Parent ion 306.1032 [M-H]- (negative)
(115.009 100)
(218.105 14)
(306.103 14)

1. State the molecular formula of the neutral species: C13H17N5O2S
2. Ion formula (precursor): C13H16N5O2S-
3. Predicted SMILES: CCOc1ccc(NC(=O)C(C)Sc2nnnn2C)cc1
4. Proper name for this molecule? N-(4-ethoxyphenyl)-2-[(1-methyl-1H-tetrazol-5-yl)thio]propanamide
5. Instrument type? Orbitrap ID-X
6. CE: NCE 15%
